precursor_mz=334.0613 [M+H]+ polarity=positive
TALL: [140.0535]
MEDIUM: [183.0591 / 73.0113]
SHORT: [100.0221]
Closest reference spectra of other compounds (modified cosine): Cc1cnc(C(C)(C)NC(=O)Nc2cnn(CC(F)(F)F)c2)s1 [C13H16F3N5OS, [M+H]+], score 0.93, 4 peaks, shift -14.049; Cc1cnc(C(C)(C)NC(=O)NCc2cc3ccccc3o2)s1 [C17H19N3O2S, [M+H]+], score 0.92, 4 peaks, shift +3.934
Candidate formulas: C7H17Cl2N7O2S (-0.4 ppm), C9H18F2N3O2PS2 (-1.8 ppm), C11H13F2N5OS2 (+3.2 ppm), C8H18Cl2N5O3P (+4.8 ppm), C11H10F3N5O2S (+9.9 ppm); 89 CHNOPSFCl formulas within 10 ppm
Elemental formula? C11H13F2N5OS2
Count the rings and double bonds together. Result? 7
SMILES: Cc1cnc(C(C)(C)NC(=O)Nc2nnc(C(F)F)s2)s1
What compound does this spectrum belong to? 1-[5-(difluoromethyl)-1,3,4-thiadiazol-2-yl]-3-[2-(5-methyl-1,3-thiazol-2-yl)propan-2-yl]urea
MS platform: Bruker timsTOF Pro 2
Collision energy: stepped 20/40/60 eV
Collision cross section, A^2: 173.8
